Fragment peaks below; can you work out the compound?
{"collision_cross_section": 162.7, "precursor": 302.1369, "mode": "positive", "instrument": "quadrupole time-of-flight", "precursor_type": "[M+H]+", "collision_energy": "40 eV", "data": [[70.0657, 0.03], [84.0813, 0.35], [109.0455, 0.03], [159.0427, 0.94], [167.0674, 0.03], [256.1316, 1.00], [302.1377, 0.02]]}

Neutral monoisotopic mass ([M+H]+): 302.1369 - 1.0073 = 301.1296 Da
Within 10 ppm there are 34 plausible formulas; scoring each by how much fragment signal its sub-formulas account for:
C10H16FN7O3 -0.8 ppm, 100%
C12H19F4NO3 -1.6 ppm, 100%
C15H18F3NO2 +2.2 ppm, 100%
C11H20N5O3P -2.5 ppm, 99%
C13H15N7O2 +3.0 ppm, 99%
The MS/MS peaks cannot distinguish C15H18F3NO2 from C10H16FN7O3. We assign C15H18F3NO2 (+2.2 ppm error, RDBE 6).
Fragment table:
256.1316 C14H17F3N+, loss of formic acid (or H2O + CO) (CH2O2)
159.0427 C8H6F3+, loss of C7H13NO2
84.0813 C5H10N+, loss of C10H9F3O2
70.0657 C4H8N+, loss of C11H11F3O2; pyrrolinium (proline/pyrrolidine immonium)
Each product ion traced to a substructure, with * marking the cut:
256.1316 *C1CCCN1CCCc1ccc(C(F)(F)F)cc1
159.0427 *Cc1ccc(C(F)(F)F)cc1
84.0813 *CN1CCCC1*
70.0657 *C1CCCN1*
The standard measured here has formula C15H18F3NO2 and structure O=C(O)C1CCCN1CCCc1ccc(C(F)(F)F)cc1.
